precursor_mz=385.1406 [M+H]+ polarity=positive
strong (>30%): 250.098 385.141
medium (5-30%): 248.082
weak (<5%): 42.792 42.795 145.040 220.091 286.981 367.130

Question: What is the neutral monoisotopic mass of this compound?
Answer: 384.1335
Question: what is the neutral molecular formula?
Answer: C21H16N6O2
Question: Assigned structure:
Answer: O=C(Nc1cccc(Cn2nc3ccccn3c2=O)c1)c1ccc2cncn2c1
Question: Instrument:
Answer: Orbitrap ID-X
Question: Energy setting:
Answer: NCE 20
